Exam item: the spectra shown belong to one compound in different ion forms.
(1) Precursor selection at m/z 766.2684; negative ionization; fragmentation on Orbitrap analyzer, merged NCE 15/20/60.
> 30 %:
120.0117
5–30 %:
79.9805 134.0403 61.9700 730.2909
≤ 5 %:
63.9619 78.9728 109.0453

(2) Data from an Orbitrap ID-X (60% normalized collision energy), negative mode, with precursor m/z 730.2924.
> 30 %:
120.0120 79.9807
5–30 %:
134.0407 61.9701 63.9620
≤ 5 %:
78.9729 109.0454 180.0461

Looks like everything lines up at 731.2990 from 766.2684 as [M+Cl]-, 731.2997 from 730.2924 as [M-H]- neutral.
FORMULA: C35H46FN5O9S
FRAGMENTS: from the [M-H]- precursor, 134.0407 C8H5FN-, 120.0120 C3H6NO2S-, 79.9807 H2NO2S-, 63.9620 O2S-, 61.9701 NOS-
NAME: Danoprevir
SMILES: CC(C)(C)OC(=O)NC1CCCCCC=CC2CC2(C(=O)NS(=O)(=O)C2CC2)NC(=O)C2CC(OC(=O)N3Cc4cccc(F)c4C3)CN2C1=O
